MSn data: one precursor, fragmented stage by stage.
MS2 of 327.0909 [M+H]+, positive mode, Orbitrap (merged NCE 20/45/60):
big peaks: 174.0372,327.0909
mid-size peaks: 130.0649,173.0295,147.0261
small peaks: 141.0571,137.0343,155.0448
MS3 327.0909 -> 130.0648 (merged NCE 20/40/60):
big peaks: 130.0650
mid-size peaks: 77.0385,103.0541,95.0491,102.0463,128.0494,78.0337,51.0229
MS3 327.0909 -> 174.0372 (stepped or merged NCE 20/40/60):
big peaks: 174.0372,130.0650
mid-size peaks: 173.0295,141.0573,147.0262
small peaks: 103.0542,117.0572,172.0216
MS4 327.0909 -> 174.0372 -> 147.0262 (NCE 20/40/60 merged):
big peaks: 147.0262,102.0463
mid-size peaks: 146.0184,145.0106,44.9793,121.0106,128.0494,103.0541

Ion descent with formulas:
C16H15N4O2S+ -(C6H7N3O2)-> C10H8NS+ -(CHN)-> C9H7S+
Question: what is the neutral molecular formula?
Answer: C16H14N4O2S
Question: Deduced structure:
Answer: O=c1ccc(C(=O)NCc2cccnc2-c2cccs2)nn1C
